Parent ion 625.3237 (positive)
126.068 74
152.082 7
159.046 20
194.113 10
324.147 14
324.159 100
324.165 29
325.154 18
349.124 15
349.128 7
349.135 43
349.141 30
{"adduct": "[2M+Na]+", "neutral_mass": "301.1678", "formula": "C18H23NO3", "smiles": "CCCC1(CO)CCN(C(=O)c2c(C)oc3ccccc23)C1", "instrument": "Bruker timsTOF Pro 2", "collision_energy": "60 eV", "ccs": "257.6"}
